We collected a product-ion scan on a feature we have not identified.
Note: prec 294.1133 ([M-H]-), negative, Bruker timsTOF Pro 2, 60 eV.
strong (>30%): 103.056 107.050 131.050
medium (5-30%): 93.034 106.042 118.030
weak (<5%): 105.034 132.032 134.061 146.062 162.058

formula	C18H17NO3
smiles	Cc1c(C(=O)N(C)Cc2cccc(O)c2)oc2ccccc12
